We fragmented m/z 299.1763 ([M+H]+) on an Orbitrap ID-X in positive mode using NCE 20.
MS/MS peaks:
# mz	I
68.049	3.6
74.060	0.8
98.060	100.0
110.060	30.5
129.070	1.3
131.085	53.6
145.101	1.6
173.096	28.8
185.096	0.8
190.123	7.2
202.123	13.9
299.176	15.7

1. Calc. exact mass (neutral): 298.1681
2. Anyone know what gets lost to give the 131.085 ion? C8H12N2O2
3. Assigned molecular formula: C18H22N2O2
4. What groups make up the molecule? amide, benzene ring
5. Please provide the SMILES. Cc1noc(C)c1CNC(=O)CC1CCCc2ccccc21
